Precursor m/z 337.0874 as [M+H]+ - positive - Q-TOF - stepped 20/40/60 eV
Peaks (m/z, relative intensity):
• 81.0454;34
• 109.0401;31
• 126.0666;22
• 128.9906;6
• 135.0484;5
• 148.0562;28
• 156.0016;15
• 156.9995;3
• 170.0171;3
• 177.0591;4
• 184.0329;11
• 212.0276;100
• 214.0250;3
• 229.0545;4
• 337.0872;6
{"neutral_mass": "336.0789", "precursor_ion": "C15H15ClFN4O2+", "fragments": "212.0276 C10H8ClFNO+, 156.0016 C7H4ClFN+, 148.0562 C9H7FN+, 126.0666 C5H8N3O+, 109.0401 C5H5N2O+", "formula": "C15H14ClFN4O2", "rdbe": "10", "groups": "amide; lactam; benzene ring; pyrazole; aryl fluoride; aryl chloride", "smiles": "O=C(Cc1ccn[nH]1)NC1CC(=O)N(c2ccc(Cl)c(F)c2)C1"}
